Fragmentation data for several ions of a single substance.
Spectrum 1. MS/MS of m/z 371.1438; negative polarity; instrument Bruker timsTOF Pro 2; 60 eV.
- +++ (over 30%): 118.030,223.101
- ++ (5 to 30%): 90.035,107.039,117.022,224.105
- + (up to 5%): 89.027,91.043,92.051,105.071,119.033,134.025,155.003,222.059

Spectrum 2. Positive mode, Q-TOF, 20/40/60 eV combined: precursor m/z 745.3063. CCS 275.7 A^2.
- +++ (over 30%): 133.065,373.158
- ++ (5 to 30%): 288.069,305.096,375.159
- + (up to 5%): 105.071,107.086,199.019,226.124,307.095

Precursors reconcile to 372.1511 from 371.1438 as [M-H]-, 372.1495 from 745.3063 as [2M+H]+.
Question: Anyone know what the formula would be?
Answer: C20H24N2O3S
Question: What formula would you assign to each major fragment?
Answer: from the [M-H]- precursor, 223.101 C15H13NO-, 118.030 C7H4NO-, 117.022 C7H3NO-, 91.043 C6H5N-, 90.035 C6H4N-
Question: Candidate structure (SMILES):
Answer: Cc1ccc(C)c(C(=O)Nc2ccc(S(=O)(=O)NC3CCCC3)cc2)c1
